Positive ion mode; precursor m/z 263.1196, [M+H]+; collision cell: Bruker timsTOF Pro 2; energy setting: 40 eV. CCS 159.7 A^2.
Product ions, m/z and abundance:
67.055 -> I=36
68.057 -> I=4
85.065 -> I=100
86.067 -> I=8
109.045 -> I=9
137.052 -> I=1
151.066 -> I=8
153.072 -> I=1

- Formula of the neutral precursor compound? C14H15FN2O2
- Please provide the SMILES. Cc1ccc(-c2noc(C3CCCCO3)n2)cc1F
- Identify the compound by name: 3-(3-fluoro-4-methylphenyl)-5-(oxan-2-yl)-1,2,4-oxadiazole
